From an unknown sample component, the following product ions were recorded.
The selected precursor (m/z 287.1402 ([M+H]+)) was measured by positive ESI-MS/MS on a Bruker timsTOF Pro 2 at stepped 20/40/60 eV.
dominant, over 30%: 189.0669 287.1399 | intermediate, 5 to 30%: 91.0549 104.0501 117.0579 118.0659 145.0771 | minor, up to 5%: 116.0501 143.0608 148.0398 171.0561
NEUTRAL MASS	286.1317
PRECURSOR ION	C16H19N2O3+
FRAGMENTS	189.0669 C10H9N2O2+, 145.0771 C9H9N2+, 91.0549 C7H7+
FORMULA	C16H18N2O3
RDBE	9
GROUPS	ester; benzene ring; imidazole
SMILES	c1(C(=O)OCC2CCOCC2)ccc(-n2ccnc2)cc1
